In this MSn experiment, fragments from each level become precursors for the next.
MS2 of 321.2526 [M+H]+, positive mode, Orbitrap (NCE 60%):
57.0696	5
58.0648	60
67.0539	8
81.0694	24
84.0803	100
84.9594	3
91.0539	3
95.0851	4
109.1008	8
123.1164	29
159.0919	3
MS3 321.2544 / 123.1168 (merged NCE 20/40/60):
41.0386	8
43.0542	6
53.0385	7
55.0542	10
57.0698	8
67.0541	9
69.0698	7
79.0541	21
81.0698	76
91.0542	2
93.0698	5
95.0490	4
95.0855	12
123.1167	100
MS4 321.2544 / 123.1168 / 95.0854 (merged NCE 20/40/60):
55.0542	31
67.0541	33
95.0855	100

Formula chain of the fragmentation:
C19H33N2O2+, minus C10H18N2O2 gives C9H15+, minus C2H4 gives C7H11+
1. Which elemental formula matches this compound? C19H32N2O2
2. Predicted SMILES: CC1(C)CC(NC(=O)C2CC3CCCC(C2)C3=O)CC(C)(C)N1
